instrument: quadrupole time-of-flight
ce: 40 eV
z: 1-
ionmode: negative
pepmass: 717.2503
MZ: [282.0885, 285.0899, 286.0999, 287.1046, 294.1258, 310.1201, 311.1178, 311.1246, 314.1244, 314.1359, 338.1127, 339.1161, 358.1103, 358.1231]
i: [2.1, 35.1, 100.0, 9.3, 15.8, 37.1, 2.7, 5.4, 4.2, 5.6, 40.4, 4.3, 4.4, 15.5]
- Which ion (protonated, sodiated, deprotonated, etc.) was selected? [2M-H]-
- Composition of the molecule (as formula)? C18H18FN3O4
- Structure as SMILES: CC(Oc1ccc(NC(=O)C2CCc3ncncc3C2)cc1F)C(=O)O
